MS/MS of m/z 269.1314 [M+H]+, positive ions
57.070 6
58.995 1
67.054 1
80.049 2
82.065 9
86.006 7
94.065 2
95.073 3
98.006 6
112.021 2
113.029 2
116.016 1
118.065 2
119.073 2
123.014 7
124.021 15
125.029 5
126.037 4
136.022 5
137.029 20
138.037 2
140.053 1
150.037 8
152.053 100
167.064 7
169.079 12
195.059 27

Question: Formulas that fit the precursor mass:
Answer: C11H22FO4P (+0.6 ppm), C13H20N2O2S (-1.6 ppm), C11H14F2N6 (-2.5 ppm), C15H21ClO2 (+4.2 ppm); 10 CHNOPSFCl formulas within 5 ppm
Question: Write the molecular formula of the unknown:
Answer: C13H20N2O2S
Question: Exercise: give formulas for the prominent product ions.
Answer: 195.059 C9H11N2OS+; 169.079 C8H13N2S+; 152.053 C8H10NS+; 137.029 C7H7NS+; 124.021 C6H6NS+
Question: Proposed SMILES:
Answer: n1ccsc1C1CCN(C(=O)OC(C)(C)C)CC1
Question: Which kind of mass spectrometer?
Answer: Orbitrap ID-X
Question: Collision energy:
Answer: NCE 60%
